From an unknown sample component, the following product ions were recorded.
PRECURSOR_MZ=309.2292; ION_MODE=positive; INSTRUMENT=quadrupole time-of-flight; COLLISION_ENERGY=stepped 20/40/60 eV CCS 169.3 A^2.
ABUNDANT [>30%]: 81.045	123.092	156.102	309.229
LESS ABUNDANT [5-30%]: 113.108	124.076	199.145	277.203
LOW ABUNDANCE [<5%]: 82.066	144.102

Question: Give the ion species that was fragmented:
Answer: [M+H]+
Question: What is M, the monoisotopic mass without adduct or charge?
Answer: 308.2212
Question: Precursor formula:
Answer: C16H29N4O2+
Question: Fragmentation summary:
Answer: 156.102 C8H14NO2+, 123.092 C7H11N2+, 81.045 C4H5N2+
Question: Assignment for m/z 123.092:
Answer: C7H11N2+
Question: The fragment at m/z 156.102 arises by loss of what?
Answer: C8H15N3
Question: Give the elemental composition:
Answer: C16H28N4O2
Question: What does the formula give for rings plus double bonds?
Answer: 5
Question: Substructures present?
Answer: amide; methoxy; tertiary amine; imidazole
Question: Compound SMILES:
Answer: COCCC(=O)N1CCCN(Cc2nccn2C(C)C)CC1
Question: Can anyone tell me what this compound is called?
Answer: 3-methoxy-1-(4-{[1-(propan-2-yl)-1H-imidazol-2-yl]methyl}-1,4-diazepan-1-yl)propan-1-one
